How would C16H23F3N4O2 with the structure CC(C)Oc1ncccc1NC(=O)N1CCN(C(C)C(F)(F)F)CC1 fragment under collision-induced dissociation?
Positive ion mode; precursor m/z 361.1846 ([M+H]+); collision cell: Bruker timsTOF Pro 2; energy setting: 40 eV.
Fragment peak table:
81.0457 2.1 / 91.0296 2.2 <C5H3N2+> / 109.0404 4.1 / 119.0244 5.8 <C6H3N2O+> / 137.0350 100.0 <C6H5N2O2+>
140.0687 15.0 <C5H9F3N+> / 167.0797 5.2 <C6H10F3N2+> / 181.0955 3.0 <C7H12F3N2+> / 183.1108 77.8 <C7H14F3N2+> / 209.0905 9.2 <C8H12F3N2O+>
